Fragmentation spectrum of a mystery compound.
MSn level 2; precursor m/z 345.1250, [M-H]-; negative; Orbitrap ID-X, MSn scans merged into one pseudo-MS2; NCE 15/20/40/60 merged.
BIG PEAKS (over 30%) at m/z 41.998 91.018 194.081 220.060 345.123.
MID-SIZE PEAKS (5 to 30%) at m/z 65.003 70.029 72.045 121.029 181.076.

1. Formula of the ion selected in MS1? C18H18FN2O4-
2. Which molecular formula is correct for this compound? C18H19FN2O4
3. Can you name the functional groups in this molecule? alcohol, urea, benzene ring, aryl fluoride
4. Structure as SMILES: CC(O)(CNC(=O)NCc1ccc(F)cc1)c1ccc2c(c1)OCO2
